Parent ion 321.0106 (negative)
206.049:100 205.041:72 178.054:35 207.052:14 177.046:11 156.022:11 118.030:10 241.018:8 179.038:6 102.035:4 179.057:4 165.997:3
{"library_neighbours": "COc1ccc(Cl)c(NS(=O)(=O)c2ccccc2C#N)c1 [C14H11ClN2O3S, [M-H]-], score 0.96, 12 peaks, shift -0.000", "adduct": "[M-H]-", "candidate_formulas": "C14H11ClN2O3S (0.0 ppm), C12H5ClF2N6O (-0.8 ppm), C9H14ClF2O6P (-1.8 ppm), C9H11N2O9P (-7.3 ppm); 106 CHNOPSFCl formulas within 10 ppm", "formula": "C14H11ClN2O3S", "fragments": "156.022 C7H7ClNO-; 118.030 C7H4NO-; 102.035 C7H4N-", "rdbe": "10", "smiles": "COc1ccc(Cl)c(NS(=O)(=O)c2ccc(C#N)cc2)c1", "instrument": "Bruker timsTOF Pro 2", "collision_energy": "40 eV", "ccs": "168.2"}
